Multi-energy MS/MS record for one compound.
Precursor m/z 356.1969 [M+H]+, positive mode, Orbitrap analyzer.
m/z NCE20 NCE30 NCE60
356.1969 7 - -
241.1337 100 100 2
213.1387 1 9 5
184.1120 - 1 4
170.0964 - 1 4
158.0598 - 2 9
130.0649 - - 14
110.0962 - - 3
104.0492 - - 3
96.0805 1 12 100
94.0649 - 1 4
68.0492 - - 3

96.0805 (C6H10N+) becomes the base peak at high energy, while 241.1337 (C15H17N2O+) holds that role at low energy.
Q: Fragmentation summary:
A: 241.1337 C15H17N2O+; 130.0649 C9H8N+; 96.0805 C6H10N+
Q: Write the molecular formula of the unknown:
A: C20H25N3O3
Q: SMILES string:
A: O=C(C1CCCCN1Cc1cc(-c2ccccc2)no1)N1CCOCC1
